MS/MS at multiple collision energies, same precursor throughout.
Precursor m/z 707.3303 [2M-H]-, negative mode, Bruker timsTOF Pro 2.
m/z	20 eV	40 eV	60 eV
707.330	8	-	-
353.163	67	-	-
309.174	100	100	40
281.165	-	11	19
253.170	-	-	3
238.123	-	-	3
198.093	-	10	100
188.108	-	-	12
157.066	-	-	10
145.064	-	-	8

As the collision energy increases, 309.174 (C18H21N4O-) gives way to 198.093 (C13H12NO-) as the dominant ion.
Which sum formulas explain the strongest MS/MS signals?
353.163 C19H21N4O3-; 309.174 C18H21N4O-; 198.093 C13H12NO-; 188.108 C12H14NO-; 157.066 C11H9O-
Write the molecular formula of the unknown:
C19H22N4O3
Give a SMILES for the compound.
Cc1cccc(C2CC2C(=O)N2CCCC(n3cc(C(=O)O)nn3)C2)c1
